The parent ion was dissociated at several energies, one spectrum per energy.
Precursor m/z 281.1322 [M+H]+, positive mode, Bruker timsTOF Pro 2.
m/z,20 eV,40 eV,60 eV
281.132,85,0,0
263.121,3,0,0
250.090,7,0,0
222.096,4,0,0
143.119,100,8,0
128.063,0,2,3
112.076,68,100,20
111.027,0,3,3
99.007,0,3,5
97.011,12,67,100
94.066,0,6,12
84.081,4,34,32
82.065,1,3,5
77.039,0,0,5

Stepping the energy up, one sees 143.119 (C7H15N2O+) lose its lead to 97.011 (C5H5S+).
1. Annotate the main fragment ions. 143.119 C7H15N2O+; 112.076 C6H10NO+; 97.011 C5H5S+; 94.066 C6H8N+; 84.081 C5H10N+
2. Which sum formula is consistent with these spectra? C14H20N2O2S
3. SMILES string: CNC(=O)C1CCN(C(=O)CCc2cccs2)CC1
